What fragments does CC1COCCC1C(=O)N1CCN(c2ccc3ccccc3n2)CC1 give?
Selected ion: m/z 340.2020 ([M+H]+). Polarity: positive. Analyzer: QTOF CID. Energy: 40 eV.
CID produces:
69.0699	11	C5H9+
70.0647	4	C4H8N+
79.0540	5	C6H7+
81.0703	23	C6H9+
99.0810	69	C6H11O+
112.0765	5	C6H10NO+
128.0500	3	C9H6N+
145.0765	19	C9H9N2+
169.0764	4	C11H9N2+
170.1181	15	C9H16NO2+
171.0924	100	C11H11N2+
197.1086	10	C13H13N2+
212.1184	15	C13H14N3+
214.1346	92	C13H16N3+
322.1924	4	C20H24N3O+
340.2026	14	C20H26N3O2+
